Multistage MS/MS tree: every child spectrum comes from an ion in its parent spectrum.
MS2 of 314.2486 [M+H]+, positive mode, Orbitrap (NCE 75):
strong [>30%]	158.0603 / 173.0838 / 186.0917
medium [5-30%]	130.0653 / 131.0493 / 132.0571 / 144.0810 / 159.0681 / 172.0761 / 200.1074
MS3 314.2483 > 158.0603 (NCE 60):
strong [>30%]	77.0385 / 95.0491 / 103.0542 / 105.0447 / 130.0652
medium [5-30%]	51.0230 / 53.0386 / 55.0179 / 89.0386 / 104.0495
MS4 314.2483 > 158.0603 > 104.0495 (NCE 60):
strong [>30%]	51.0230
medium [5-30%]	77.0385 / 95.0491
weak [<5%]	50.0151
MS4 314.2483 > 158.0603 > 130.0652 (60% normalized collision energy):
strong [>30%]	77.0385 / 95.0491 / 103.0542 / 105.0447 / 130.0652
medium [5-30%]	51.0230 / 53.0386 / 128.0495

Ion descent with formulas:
C21H32NO+ -(C11H24)-> C10H8NO+ -(C3H2O)-> C7H6N+
C21H32NO+ -(C11H24)-> C10H8NO+ -(CO)-> C9H8N+
{"formula": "C21H31NO", "class": "Quinolones and derivatives", "name": "1-Methyl-2-undecylquinolin-4(1H)-one", "smiles": "c1ccc2c(=O)cc(CCCCCCCCCCC)n(C)c2c1", "main_family": "Rutaceae"}
